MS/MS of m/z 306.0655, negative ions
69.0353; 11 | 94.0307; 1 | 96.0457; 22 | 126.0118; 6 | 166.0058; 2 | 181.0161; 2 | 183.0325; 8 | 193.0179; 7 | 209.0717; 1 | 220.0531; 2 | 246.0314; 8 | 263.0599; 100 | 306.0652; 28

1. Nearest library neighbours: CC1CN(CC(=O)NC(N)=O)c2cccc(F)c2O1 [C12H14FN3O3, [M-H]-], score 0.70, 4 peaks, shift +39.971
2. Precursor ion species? [M-H]-
3. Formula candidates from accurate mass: C13H6FN9 (-0.8 ppm), C14H14ClN3O3 (+1.3 ppm), C8H18FNO8S (-3.1 ppm), C12H13ClF3N3O (+9.3 ppm); 61 CHNOPSFCl formulas within 10 ppm
4. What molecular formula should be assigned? C14H14ClN3O3
5. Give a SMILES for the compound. NC(=O)NC(=O)CN(Cc1ccco1)c1ccc(Cl)cc1
6. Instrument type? Bruker timsTOF Pro 2
7. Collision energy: 20/40/60 eV combined
8. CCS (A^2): 173.3
